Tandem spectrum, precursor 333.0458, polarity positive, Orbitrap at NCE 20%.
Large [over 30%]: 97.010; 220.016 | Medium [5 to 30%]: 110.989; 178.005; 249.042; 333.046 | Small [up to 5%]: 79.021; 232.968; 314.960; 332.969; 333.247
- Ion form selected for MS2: [M+H]+
- Elemental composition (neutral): C16H13ClN2O2S
- Annotated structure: Cc1onc(-c2ccccc2Cl)c1C(=O)NCc1ccsc1
